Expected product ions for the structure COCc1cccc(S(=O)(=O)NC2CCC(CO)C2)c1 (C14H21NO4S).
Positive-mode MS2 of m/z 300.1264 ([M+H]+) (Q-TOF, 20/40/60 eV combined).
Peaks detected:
66.046	6	C5H6+
77.040	27	C6H5+
79.054	21	C6H7+
81.070	52	C6H9+
89.038	80	C7H5+
91.055	13	C7H7+
99.082	5
113.060	8
121.065	72	C8H9O+
170.027	100	C7H8NO2S+
172.022	8	C10H6NS+
185.026	40	C8H9O3S+
202.052	6	C8H12NO3S+
203.059	5
282.113	6	C14H20NO3S+
